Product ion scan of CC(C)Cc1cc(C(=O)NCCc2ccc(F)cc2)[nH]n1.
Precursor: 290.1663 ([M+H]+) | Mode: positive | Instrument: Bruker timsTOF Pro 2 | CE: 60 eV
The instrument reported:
+++ (30-100%):
80.0376 108.0324 151.0870
++ (5-30%):
77.0393 79.0297 103.0549 121.0407
+ (0-5%):
67.0298
CCS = 171.7
